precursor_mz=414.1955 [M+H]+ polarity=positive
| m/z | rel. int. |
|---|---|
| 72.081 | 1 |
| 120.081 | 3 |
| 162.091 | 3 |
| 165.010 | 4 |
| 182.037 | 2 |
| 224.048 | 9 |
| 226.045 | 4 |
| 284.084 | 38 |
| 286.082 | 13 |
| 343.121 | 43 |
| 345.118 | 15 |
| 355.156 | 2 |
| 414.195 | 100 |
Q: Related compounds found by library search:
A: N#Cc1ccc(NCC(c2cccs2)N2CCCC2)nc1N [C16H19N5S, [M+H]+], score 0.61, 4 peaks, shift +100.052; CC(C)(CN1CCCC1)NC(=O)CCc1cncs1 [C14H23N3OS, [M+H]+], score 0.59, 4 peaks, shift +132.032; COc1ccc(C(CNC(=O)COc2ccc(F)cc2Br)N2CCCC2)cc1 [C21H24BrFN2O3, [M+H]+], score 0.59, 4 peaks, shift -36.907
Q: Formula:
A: C23H28ClN3O2
Q: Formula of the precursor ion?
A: C23H29ClN3O2+
Q: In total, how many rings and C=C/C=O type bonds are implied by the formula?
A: 11
Q: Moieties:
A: amide, tertiary amine, benzene ring, pyrrolidine, aryl chloride
Q: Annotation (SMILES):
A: CC(=O)NC(CC(=O)NCC(c1ccccc1)N1CCCC1)c1ccc(Cl)cc1
Q: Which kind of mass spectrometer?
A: Bruker timsTOF Pro 2
Q: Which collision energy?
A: 20 eV
Q: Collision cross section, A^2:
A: 201.1
